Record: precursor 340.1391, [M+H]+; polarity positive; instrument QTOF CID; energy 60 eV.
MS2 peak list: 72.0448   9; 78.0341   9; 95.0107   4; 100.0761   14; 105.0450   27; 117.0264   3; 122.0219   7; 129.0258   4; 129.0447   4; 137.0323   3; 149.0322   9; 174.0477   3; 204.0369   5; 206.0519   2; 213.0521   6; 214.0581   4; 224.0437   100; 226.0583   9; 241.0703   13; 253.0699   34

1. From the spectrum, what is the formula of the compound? C15H16F3N5O
2. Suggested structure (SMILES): CN(C)C(=O)CCNc1cc(C(F)(F)F)nc(-c2cccnc2)n1
